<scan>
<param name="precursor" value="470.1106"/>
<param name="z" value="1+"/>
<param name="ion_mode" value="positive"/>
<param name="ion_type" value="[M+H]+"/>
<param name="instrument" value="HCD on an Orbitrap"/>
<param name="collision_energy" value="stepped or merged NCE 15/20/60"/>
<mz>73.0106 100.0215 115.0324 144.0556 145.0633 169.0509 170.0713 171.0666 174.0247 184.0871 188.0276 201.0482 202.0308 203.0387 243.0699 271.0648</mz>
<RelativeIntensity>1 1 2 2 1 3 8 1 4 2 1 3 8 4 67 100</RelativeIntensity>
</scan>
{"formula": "C25H19N5OS2", "smiles": "c1(SC(CC)C(=O)N2c3ccccc3Sc3ccccc32)nnc2c(n1)[nH]c1ccccc12", "name": "inauhzin"}
